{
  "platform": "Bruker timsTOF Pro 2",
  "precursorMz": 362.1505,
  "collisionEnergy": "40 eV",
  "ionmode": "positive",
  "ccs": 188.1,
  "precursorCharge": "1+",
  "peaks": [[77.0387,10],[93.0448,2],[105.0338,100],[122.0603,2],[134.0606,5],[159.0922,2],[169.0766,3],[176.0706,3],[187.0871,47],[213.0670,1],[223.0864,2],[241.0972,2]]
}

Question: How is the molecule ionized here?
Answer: [M+H]+
Question: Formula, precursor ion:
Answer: C21H20N3O3+
Question: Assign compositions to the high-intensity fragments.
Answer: 187.0871 C11H11N2O+, 134.0606 C8H8NO+, 105.0338 C7H5O+, 77.0387 C6H5+
Question: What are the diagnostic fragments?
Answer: 105.0338 = benzoyl, 77.0387 = phenyl
Question: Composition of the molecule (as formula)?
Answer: C21H19N3O3
Question: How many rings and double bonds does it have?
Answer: 14
Question: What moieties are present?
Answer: amide, benzene ring, pyridine
Question: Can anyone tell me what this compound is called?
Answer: N-(2-phenoxypyridin-3-yl)-3-(phenylformamido)propanamide
Question: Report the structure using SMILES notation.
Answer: O=C(CCNC(=O)c1ccccc1)Nc1cccnc1Oc1ccccc1
